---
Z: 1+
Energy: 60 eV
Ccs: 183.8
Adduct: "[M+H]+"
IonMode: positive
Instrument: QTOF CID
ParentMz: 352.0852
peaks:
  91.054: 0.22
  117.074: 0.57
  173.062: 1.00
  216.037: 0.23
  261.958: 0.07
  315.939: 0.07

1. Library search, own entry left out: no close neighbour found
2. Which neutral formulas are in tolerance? C16H17NO6S (+0.8 ppm), C12H11ClFN9O (+5.7 ppm), C8H16ClF2N5O6 (+6.3 ppm), C15H18N3O3PS (-7.8 ppm), C11H21Cl2F2N3OS (+8.2 ppm); 101 CHNOPSFCl formulas within 10 ppm
3. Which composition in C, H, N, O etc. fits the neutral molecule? C16H17NO6S
4. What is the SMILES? COc1ccc(S(=O)(=O)N2CCOCC2C(=O)O)c2ccccc12
